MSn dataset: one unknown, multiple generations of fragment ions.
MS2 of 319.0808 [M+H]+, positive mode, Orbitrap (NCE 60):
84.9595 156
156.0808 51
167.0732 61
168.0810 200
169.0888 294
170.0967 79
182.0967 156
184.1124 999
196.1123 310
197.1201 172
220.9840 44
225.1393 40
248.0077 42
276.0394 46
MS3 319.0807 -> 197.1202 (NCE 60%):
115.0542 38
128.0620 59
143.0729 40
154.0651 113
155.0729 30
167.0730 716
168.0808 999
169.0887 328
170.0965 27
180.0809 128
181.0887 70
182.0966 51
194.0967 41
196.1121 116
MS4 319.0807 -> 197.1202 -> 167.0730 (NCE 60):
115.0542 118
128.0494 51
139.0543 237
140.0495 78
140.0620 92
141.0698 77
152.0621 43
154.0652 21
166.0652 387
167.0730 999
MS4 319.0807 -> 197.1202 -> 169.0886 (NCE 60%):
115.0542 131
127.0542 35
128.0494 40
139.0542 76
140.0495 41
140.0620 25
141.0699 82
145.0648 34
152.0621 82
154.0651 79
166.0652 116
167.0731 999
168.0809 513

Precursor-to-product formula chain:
C16H20BrN2+ -(C2H5BrN)-> C14H15N+ -(C2H6)-> C12H9N+
C16H20BrN2+ -(C2H5BrN)-> C14H15N+ -(C2H4)-> C12H11N+
Q: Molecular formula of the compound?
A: C16H19BrN2
Q: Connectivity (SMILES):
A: CCN1CCn2c3c(c4cc(Br)ccc42)CCCC31
Q: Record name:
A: Antidepressant agent 1
